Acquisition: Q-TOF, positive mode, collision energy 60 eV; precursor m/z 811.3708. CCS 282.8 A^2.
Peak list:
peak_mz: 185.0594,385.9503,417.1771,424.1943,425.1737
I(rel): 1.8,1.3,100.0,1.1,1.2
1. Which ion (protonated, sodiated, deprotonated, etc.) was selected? [2M+Na]+
2. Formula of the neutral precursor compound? C23H26N2O4
3. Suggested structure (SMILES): COCC1(O)CCOCC1NC(=O)c1cn(Cc2ccccc2)c2ccccc12
